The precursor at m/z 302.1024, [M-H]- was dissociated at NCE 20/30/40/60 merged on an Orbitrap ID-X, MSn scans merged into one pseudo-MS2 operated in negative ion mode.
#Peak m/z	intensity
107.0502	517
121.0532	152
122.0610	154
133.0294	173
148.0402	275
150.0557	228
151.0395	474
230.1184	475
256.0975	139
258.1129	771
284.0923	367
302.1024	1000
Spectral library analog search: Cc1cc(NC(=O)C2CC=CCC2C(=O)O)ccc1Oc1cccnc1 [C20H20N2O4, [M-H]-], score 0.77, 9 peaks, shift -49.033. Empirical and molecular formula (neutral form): C16H17NO5. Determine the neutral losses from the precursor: CO2 (carbon dioxide) to 258.1129. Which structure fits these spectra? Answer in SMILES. Cc1cc2c(cc1NC(=O)C1CC=CCC1C(=O)O)OCO2.
